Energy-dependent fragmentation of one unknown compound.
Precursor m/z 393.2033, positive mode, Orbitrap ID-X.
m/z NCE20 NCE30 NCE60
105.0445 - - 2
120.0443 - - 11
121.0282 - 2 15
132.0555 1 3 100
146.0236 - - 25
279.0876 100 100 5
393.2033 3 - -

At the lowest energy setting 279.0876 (C15H11N4O2+) is the base peak; at the highest, 132.0555 (C7H6N3+) is.
{"adduct": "[M+H]+", "formula": "C21H24N6O2", "smiles": "CCN1CCN(C(=O)c2ccc(NC(=O)c3nc(C)nc4[nH]ccc34)cc2)CC1"}
